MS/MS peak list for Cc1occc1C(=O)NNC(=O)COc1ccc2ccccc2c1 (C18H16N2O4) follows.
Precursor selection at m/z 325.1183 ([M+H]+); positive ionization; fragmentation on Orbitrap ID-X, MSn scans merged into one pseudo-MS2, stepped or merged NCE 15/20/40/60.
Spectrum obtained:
43.018 28
53.038 14
109.028 100
